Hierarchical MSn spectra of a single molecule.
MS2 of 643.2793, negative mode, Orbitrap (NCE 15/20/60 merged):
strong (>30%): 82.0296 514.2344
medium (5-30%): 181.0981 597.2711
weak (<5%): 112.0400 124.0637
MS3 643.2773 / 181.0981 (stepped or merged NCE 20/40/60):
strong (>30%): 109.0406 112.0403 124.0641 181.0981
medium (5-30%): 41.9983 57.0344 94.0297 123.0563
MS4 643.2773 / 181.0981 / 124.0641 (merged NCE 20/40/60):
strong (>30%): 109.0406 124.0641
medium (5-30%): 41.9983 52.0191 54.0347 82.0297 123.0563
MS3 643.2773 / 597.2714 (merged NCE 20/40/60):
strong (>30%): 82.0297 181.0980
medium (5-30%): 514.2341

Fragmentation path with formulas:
C32H40FN4O9-, minus C23H27FN2O7 gives C9H13N2O2-, minus C3H5O gives C6H8N2O-
C32H40FN4O9-, minus CH2O2 gives C31H38FN4O7-
1. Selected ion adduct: [M+HCOO]-
2. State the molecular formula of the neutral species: C31H39FN4O7
3. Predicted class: Organic acids and derivatives > Carboxylic acids and derivatives > Carboxylic acid derivatives
4. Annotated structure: C1CC(CC(C=CC(=O)OCC)NC(=O)C(CC(=O)C(NC(=O)c2cc(C)on2)C(C)C)Cc2ccc(F)cc2)C(=O)N1
5. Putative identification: Rupintrivir
